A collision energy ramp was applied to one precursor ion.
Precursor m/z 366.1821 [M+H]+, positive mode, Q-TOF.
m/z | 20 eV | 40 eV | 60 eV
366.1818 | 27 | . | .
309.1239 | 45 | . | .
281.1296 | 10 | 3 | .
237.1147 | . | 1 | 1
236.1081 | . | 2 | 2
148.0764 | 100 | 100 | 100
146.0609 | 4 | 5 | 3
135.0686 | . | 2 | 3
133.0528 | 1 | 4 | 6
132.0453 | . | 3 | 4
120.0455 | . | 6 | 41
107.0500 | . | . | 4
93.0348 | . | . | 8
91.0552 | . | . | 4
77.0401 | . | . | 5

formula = C21H23N3O3
name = N-cyclopropyl-3-{[2-(3,4-dihydro-2H-1,4-benzoxazin-4-yl)acetamido]methyl}benzamide
smiles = O=C(CN1CCOc2ccccc21)NCc1cccc(C(=O)NC2CC2)c1
